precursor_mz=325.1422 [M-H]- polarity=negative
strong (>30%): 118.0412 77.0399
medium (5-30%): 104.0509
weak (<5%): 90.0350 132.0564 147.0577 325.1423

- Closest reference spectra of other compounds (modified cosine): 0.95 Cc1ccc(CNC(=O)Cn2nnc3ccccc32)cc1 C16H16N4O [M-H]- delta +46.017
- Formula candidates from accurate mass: C16H18N6O2 (+1.1 ppm), C11H19ClN10 (+3.7 ppm), C14H28FO3PS (+4.3 ppm), C15H23ClN4O2 (-4.5 ppm), C15H25F3O2S (-10.0 ppm); 45 CHNOPSFCl formulas within 10 ppm
- Which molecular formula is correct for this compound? C16H18N6O2
- The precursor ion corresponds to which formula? C16H17N6O2-
- Enter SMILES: Cn1nccc1C1OCCC1NC(=O)Cn1nnc2ccccc21
- Which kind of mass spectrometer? Bruker timsTOF Pro 2
- Collision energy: 40 eV
- CCS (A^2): 175.7
